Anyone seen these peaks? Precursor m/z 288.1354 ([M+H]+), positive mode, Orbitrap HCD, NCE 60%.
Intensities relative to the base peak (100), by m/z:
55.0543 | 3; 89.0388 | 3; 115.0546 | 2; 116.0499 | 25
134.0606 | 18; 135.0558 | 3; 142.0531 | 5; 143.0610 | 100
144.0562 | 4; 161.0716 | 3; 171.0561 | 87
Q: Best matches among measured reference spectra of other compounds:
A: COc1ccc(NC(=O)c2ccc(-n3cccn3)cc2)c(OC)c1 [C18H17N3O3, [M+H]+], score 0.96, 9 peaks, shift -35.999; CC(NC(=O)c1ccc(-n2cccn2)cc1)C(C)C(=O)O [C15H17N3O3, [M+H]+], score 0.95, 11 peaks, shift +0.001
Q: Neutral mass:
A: 287.1270
Q: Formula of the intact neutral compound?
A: C15H17N3O3
Q: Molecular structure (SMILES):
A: O=C(O)CCCCNC(=O)c1ccc(-c2ccn[nH]2)cc1
